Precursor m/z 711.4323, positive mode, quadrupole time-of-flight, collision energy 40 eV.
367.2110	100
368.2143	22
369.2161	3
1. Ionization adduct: [2M+Na]+
2. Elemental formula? C19H28N4O2
3. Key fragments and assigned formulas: 367.2110 C19H28N4NaO2+
